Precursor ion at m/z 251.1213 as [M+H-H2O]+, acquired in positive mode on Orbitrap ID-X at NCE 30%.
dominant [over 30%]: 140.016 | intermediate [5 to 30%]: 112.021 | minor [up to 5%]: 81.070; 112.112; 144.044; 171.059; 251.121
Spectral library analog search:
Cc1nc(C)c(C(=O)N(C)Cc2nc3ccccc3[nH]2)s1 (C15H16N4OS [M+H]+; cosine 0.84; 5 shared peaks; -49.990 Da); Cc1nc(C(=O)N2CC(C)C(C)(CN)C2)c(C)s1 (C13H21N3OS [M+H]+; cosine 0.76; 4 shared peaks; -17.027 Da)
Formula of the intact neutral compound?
C13H20N2O2S
Main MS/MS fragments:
140.016 C6H6NOS+; 112.021 C5H6NS+; 81.070 C6H9+
Determine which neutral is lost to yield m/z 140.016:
C7H13N
Resolved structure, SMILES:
CN(CC1(O)CCCC1)C(=O)CCc1cscn1
